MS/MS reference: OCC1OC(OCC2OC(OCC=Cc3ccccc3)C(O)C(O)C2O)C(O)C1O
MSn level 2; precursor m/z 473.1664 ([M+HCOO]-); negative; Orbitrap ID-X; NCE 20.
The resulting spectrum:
293.0867 100 C11H17O9-
89.0237 57 C3H5O3-
161.0446 50 C6H9O5-
44.9976 43 CHO2-
149.0446 38 C5H9O5-
131.0341 35 C5H7O4-
125.0236 31 C6H5O3-
427.1600 31 C20H27O10-
71.0132 26 C3H3O2-
59.0132 21 C2H3O2-
101.0237 14 C4H5O3-
113.0237 13 C5H5O3-
473.1651 7
295.1169 4 C15H19O6-
233.0646 4 C9H13O7-
119.0342 4 C4H7O4-
143.0342 3 C6H7O4-
159.0291 2 C6H7O5-
